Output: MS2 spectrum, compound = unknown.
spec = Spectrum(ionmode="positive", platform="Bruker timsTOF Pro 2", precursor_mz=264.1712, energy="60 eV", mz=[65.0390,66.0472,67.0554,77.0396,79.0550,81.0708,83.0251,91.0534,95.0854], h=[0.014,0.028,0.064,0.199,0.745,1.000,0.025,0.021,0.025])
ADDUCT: [M+H-H2O]+
FORMULA: C14H23N3O3
SMILES: C1CCCCC1(O)C(CC)C(=O)NCc1nc(C)no1
NAME: 2-(1-hydroxycyclohexyl)-N-[(3-methyl-1,2,4-oxadiazol-5-yl)methyl]butanamide
